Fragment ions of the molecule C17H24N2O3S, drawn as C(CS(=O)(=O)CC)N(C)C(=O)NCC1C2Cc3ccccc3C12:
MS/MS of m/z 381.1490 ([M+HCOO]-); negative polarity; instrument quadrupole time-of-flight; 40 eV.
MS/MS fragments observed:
strong (>30%): 158.098 [C11H12N-]
medium (5-30%): 215.121 [C13H15N2O-] 141.071 [C11H9-]
weak (<5%): 156.082 [C11H10N-] 131.087 [C10H11-]
CCS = 192.7
